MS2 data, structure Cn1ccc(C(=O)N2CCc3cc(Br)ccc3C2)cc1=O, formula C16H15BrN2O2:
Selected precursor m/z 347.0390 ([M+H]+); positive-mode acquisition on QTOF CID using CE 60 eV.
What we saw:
High at m/z 110.0604 / 109.0525.
Mid at m/z 165.0667 / 78.0341 / 80.0501 / 82.0652 / 209.9921 / 138.0552.
